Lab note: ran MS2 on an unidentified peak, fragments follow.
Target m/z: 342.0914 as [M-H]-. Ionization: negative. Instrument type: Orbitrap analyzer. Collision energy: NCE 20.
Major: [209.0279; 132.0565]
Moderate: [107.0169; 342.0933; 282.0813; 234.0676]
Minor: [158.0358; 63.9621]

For [M-H]- the neutral molecule weighs 342.0914 + 1.0073 = 343.0987.
The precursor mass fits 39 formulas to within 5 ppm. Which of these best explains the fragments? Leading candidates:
C17H17N3O3S -1.1 ppm, 100%
C15H11F2N7O -1.9 ppm, 96%
C14H18FN3O4S -4.5 ppm, 100%
Fragment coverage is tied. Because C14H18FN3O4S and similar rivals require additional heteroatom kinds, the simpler C17H17N3O3S is chosen (-1.1 ppm; RDBE 11).
Key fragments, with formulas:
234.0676 C14H8N3O-, loss of C3H8O2S
209.0279 C10H9O3S-, loss of C7H7N3
132.0565 C7H6N3-, loss of C10H10O3S
107.0169 C3H7O2S-, loss of C14H9N3O
Substructures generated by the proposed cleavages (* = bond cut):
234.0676 *c1ccccc1C(=O)Nc1nc2ccccc2[nH]1
209.0279 *C(=O)c1ccccc1S(=O)(=O)CCC
132.0565 *Nc1nc2ccccc2[nH]1
107.0169 *S(=O)(=O)CCC
Everything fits CCCS(=O)(=O)c1ccccc1C(=O)Nc1nc2ccccc2[nH]1, a C17H17N3O3S molecule.
